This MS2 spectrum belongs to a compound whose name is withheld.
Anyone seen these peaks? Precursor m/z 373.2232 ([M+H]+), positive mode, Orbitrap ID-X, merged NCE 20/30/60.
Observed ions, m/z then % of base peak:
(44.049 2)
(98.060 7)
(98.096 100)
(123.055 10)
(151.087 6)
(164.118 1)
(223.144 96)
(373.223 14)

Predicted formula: C20H28N4O3. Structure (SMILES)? CN1CC(C(=O)N2CCC(COc3cc(C4CCC4)ncn3)CC2)CC1=O.
